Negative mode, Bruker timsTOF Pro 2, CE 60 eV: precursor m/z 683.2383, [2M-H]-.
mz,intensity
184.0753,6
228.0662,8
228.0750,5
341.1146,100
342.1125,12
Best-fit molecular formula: C18H18N2O5. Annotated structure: C1CN(C(=O)c2cncc(-c3ccc(OC)cc3)c2)CC(C(=O)O)O1.
